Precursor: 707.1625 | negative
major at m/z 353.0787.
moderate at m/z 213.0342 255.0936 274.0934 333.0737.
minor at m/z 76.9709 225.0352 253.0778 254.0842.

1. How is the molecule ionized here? [2M-H]-
2. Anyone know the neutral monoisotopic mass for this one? 354.0850
3. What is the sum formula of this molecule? C16H16F2N2O3S
4. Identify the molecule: N-[2-(2,6-difluorophenyl)ethyl]-3-methanesulfonamidobenzamide
5. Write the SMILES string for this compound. CS(=O)(=O)Nc1cccc(C(=O)NCCc2c(F)cccc2F)c1
6. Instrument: Bruker timsTOF Pro 2
7. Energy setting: 60 eV
8. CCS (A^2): 242.7
